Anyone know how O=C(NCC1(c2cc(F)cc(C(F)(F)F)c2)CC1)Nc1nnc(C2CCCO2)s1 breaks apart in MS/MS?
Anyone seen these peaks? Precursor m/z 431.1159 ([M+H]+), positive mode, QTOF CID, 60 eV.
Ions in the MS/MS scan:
+++ (over 30%) at m/z 71.0499 [C4H7O+]	102.0126 [C2H4N3S+]	172.0544 [C6H10N3OS+].
++ (5 to 30%) at m/z 78.0344	112.0220	127.9918 [C3H2N3OS+]	142.0437 [C5H8N3S+]	152.0281 [C6H6N3S+]	154.0438 [C6H8N3S+]	177.0328 [C8H5F4+]	197.0577 [C11H8F3+].
+ (up to 5%) at m/z 148.0686.
Ion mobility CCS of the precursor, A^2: 192.3
